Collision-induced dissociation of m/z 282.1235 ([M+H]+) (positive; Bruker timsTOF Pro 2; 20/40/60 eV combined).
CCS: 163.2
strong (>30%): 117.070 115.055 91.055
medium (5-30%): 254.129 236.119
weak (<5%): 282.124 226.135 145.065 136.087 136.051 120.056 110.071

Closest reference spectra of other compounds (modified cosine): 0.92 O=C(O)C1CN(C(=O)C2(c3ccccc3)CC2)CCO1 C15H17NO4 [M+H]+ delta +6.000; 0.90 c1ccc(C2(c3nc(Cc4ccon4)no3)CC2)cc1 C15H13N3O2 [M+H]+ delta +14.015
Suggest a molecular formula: C16H15N3O2
Assign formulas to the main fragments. 254.129 C15H16N3O+; 236.119 C15H14N3+; 117.070 C9H9+; 115.055 C9H7+; 91.055 C7H7+
Compute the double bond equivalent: 11
Proposed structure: Cc1cc(Cc2noc(C3(c4ccccc4)CC3)n2)no1
